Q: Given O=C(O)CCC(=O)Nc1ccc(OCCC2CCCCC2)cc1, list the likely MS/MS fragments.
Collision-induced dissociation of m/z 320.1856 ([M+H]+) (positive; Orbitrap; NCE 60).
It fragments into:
41.0385;7
55.0177;17
55.0541;35
57.0697;2
67.0540;2
69.0696;100
73.0282;7
83.0853;6
101.0231;6
108.0441;19
110.0598;41
111.0438;3
122.0598;7
136.0391;9
136.0755;3
146.0599;5
164.0705;17
192.0654;23
220.1697;15
